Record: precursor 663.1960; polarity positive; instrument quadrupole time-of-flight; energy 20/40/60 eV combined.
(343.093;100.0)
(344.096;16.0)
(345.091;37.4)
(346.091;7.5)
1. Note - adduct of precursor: [2M+Na]+
2. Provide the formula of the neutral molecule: C15H17ClN4O2
3. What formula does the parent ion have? C30H34Cl2N8NaO4+
4. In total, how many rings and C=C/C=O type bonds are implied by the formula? 9
